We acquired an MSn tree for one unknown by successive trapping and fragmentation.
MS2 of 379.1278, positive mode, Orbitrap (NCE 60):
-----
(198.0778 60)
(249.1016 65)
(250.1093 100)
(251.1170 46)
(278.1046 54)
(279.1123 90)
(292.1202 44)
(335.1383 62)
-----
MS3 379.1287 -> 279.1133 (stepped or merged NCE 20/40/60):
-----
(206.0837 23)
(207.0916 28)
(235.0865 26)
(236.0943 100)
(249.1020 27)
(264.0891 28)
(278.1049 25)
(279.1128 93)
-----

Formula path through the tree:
C21H19N2O5+ -(C4H4O3)-> C17H15N2O2+
PRECURSOR_TYPE: [M+H]+. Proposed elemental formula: C21H18N2O5. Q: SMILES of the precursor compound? CCC1(O)C(=O)OCc2c1cc1n(c2=O)Cc2cc3cc(OC)ccc3nc2-1. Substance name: 10-Methoxycamptothecin. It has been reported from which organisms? Nicotiana tabacum, Camptotheca acuminata.
